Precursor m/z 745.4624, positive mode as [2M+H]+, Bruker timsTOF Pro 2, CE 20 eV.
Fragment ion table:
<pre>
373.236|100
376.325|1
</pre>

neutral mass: 372.2274
formula: C19H28N6O2
fragments: 373.236 C19H29N6O2+
